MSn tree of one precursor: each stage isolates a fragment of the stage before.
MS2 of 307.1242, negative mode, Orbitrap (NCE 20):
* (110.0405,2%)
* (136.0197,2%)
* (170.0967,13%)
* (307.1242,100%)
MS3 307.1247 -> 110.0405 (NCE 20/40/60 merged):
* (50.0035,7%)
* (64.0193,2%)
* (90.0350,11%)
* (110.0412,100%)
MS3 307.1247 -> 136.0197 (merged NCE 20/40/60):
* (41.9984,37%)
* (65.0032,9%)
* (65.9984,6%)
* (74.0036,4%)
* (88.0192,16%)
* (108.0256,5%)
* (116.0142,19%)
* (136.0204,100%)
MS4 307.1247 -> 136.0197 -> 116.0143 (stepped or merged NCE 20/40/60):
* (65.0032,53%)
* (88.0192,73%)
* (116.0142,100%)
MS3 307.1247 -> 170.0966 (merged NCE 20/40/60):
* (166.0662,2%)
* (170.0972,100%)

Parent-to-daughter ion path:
C19H16FN2O- -(C13H11NO)-> C6H5FN-
C19H16FN2O- -(C7H4FNO)-> C12H12N-
Ionization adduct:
[M-H]-
So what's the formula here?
C19H17FN2O
Translate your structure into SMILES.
CCc1nc2ccccc2c(C(=O)Nc2ccc(F)cc2)c1C
Proper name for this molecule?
2-ethyl-N-(4-fluorophenyl)-3-methylquinoline-4-carboxamide
